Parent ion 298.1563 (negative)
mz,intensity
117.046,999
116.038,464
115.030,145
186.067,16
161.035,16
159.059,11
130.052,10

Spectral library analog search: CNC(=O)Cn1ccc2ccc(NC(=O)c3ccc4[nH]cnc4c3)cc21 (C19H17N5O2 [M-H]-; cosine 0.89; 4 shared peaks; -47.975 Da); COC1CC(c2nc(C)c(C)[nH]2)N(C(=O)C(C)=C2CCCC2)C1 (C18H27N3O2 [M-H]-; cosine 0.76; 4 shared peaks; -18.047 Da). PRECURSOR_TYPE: [M-H]-. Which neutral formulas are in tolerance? C17H21N3O2 (+0.7 ppm), C12H21F4N3O (+5.0 ppm), C12H27FNO4P (-8.7 ppm); 23 CHNOPSFCl formulas within 10 ppm. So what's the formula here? C17H21N3O2. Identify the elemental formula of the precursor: C17H20N3O2-. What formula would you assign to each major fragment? 117.046 C7H5N2-; 116.038 C7H4N2-; 115.030 C7H3N2-. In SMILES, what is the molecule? O=C(c1cccc2[nH]cnc12)N1CCOCC2(CCCC2)C1. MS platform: Bruker timsTOF Pro 2. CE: 60 eV. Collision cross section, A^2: 171.3.
